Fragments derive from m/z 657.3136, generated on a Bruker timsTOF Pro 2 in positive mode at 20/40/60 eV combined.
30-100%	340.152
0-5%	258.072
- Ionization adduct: [2M+Na]+
- Molecular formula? C18H23NO4
- Elucidated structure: O=C(O)C1CCN(C(=O)c2ccccc2OC2CCCCC2)C1
- Name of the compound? 1-[2-(cyclohexyloxy)benzoyl]pyrrolidine-3-carboxylic acid
